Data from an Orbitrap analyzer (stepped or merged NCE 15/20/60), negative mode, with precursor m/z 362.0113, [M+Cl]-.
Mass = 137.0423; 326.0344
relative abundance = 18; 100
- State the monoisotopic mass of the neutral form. 327.0421
- Write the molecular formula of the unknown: C14H17NO2S3
- Interpreted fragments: 326.0344 C14H16NO2S3-
- Elucidated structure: Cc1ccccc1CSCCNS(=O)(=O)c1cccs1
- Assigned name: N-{2-[(2-methylbenzyl)sulfanyl]ethyl}-2-thiophenesulfonamide
